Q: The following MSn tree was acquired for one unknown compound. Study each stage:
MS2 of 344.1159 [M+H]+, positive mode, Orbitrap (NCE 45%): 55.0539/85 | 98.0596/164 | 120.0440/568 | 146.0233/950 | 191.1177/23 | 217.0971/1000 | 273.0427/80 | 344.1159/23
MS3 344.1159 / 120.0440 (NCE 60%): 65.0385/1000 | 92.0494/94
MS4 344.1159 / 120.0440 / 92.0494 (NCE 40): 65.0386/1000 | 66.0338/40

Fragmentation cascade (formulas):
C18H19ClN3O2+, minus C11H13ClN2O gives C7H6NO+, minus CO gives C6H6N+
1. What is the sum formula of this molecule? C18H18ClN3O2
2. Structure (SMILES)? C1CCN(C(=O)c2ccc(NC(=O)Nc3cccc(Cl)c3)cc2)C1
